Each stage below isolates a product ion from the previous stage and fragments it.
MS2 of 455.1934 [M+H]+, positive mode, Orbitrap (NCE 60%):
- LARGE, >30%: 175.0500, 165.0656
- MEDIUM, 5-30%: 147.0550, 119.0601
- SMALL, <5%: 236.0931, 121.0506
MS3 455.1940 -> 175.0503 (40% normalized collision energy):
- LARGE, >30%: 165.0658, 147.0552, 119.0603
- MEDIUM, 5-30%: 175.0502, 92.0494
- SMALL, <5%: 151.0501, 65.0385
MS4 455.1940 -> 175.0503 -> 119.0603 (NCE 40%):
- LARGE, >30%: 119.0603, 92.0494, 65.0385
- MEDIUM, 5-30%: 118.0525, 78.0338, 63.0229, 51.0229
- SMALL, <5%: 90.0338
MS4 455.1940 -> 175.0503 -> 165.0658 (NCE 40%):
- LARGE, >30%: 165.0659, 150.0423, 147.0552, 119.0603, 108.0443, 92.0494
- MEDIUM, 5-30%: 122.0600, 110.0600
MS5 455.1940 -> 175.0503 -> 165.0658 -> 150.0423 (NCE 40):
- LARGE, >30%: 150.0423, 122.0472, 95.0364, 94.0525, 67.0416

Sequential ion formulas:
C24H23N8O2+ -(C15H16N6)-> C9H7N2O2+ -(C2O2)-> C7H7N2+
Anyone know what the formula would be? C24H22N8O2. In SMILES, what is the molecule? Cn1c(=O)[nH]c2ccc(C(=O)NCCC3CN(c4ncnc5[nH]ncc45)c4ccccc43)cc21.
